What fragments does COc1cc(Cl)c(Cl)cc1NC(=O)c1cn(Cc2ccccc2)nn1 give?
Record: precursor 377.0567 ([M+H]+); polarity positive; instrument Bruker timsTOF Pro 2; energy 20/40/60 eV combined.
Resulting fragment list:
intense [> 30 %]: 91.0544 [C7H7+] | moderate [5–30 %]: 120.0821	130.0664	186.0667 [C10H8N3O+] | faint [≤ 5 %]: 120.0775	158.0616
CCS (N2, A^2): 187.4
